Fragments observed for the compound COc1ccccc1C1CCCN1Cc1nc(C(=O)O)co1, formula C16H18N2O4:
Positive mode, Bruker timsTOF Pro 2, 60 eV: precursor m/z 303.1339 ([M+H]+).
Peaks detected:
abundant (above 30% of base peak): [91.055, 121.065]
less abundant (5-30%): [77.039, 93.070, 96.008, 103.054, 105.070, 107.049, 115.055, 117.070, 127.055, 128.062, 129.070, 130.076, 131.049, 145.065, 146.073, 161.096]
low abundance (below 5%): [116.061, 144.057]
CCS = 166.2
